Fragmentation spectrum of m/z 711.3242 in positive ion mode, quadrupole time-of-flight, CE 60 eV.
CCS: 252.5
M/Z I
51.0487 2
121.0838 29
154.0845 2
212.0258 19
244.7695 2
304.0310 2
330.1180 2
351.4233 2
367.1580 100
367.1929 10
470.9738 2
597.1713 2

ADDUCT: [2M+Na]+
FORMULA: C18H24N4OS
GROUPS: amide, thioether, benzene ring, pyrimidine
SMILES: CC(SCc1nc(N)c2ccccc2n1)C(=O)N1CCCCCC1
